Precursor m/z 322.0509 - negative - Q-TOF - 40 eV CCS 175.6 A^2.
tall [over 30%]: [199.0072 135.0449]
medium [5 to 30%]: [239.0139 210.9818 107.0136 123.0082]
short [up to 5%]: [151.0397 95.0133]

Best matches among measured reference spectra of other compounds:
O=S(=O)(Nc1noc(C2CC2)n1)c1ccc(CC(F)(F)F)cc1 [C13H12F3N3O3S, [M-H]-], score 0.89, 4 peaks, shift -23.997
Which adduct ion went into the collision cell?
[M-H]-
Possible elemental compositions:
C13H10F5NO3 (+0.3 ppm), C13H13N3O5S (+1.8 ppm), C6H16ClF2N7S2 (+5.1 ppm); 80 CHNOPSFCl formulas within 10 ppm
Empirical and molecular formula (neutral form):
C13H13N3O5S
Give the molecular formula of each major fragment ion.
199.0072 C8H7O4S-, 135.0449 C8H7O2-, 107.0136 C6H3O2-
Resolved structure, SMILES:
O1CCOc2cc(S(=O)(=O)Nc3noc(C4CC4)n3)ccc21
